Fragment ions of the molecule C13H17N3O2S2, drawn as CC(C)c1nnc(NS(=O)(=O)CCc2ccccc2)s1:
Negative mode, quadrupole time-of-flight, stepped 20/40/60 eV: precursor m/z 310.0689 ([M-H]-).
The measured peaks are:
strong (>30%): 310.069 [C13H16N3O2S2-] 142.045 [C5H8N3S-] 209.039
medium (5-30%): 103.969 104.977
weak (<5%): 141.037 [C7H9OS-] 72.987 201.006
Ion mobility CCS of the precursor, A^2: 174.8
